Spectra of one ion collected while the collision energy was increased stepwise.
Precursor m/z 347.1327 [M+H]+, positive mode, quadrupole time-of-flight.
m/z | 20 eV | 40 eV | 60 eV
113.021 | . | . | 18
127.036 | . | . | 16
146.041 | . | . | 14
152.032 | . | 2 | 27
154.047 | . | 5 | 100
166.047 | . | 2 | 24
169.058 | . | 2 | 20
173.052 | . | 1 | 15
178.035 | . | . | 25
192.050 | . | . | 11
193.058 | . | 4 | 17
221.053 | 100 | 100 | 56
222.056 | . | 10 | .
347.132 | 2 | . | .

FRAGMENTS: 221.053 C11H7F2N2O+, 193.058 C10H7F2N2+, 192.050 C10H6F2N2+, 178.035 C9H4F2N2+, 113.021 C6H3F2+
FORMULA: C17H16F2N4O2
SMILES: Cc1cc(CN(C)C(=O)c2cnn(-c3ccc(F)cc3F)c2C)no1
